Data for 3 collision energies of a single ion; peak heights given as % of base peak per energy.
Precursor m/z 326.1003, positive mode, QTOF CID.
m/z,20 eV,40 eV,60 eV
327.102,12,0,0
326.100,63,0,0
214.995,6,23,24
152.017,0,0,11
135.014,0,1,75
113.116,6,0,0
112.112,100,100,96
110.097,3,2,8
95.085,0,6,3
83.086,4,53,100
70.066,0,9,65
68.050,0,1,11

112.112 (C7H14N+) is most intense at low collision energy but is overtaken by 83.086 (C6H11+) at high collision energy.
Q: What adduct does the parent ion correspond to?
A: [M+H]+
Q: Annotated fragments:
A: 214.995 C7H7N2O2S2+; 135.014 C7H5NS+; 112.112 C7H14N+; 83.086 C6H11+; 70.066 C4H8N+; 68.050 C4H6N+
Q: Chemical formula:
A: C14H19N3O2S2
Q: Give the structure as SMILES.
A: s1ccc2ncc(S(=O)(=O)NC3CCNCC3(C)C)cc12
